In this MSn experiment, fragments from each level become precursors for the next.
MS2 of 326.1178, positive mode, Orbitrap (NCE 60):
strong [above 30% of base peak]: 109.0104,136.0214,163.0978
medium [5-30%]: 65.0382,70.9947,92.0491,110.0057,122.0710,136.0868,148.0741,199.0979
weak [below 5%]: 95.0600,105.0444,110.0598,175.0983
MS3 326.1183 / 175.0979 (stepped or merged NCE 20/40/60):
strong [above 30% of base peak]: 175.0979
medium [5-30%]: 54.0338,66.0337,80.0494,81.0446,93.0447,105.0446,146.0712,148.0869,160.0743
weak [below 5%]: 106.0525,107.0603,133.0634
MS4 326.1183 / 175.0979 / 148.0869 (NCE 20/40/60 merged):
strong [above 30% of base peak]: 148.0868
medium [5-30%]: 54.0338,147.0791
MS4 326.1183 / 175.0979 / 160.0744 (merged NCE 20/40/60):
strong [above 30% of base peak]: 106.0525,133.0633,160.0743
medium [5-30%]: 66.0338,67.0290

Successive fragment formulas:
C15H16N7S+, minus C6H5N3S gives C9H11N4+, minus CHN gives C8H10N3+
C15H16N7S+, minus C6H5N3S gives C9H11N4+, minus CH3 gives C8H8N4+
1. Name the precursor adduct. [M+H]+
2. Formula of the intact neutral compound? C15H15N7S
3. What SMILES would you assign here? Cc1cc(NCc2cn(-c3cccs3)nn2)n2nc(C)cc2n1
